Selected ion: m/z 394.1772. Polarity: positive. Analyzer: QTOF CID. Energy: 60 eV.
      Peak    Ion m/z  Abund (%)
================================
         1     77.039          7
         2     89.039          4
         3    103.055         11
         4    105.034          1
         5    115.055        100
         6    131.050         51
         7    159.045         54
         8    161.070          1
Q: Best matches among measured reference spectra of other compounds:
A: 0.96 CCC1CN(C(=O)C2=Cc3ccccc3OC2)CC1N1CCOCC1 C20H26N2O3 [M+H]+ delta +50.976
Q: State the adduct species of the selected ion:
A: [M+H]+
Q: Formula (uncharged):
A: C22H23N3O4
Q: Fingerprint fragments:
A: 77.039 = phenyl
Q: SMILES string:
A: CCN(CCC(=O)Nc1ccc(C(N)=O)cc1)C(=O)C1=Cc2ccccc2OC1
